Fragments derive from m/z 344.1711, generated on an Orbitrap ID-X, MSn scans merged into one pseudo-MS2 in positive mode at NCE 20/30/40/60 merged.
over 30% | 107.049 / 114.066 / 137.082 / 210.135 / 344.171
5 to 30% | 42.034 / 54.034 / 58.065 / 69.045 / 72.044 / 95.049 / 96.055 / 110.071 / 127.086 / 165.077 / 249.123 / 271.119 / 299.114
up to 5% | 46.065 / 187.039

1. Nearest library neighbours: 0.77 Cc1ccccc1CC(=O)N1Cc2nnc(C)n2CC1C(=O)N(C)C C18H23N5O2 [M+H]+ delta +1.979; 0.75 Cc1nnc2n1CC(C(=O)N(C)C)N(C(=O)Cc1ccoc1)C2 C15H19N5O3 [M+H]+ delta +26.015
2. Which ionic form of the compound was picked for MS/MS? [M+H]+
3. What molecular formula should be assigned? C17H21N5O3
4. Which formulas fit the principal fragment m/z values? 299.114 C15H15N4O3+; 210.135 C9H16N5O+; 137.082 C6H9N4+; 107.049 C7H7O+; 96.055 C4H6N3+; 72.044 C3H6NO+; 69.045 C3H5N2+; 58.065 C3H8N+
5. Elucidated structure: Cc1nnc2n1CC(C(=O)N(C)C)N(C(=O)Cc1cccc(O)c1)C2
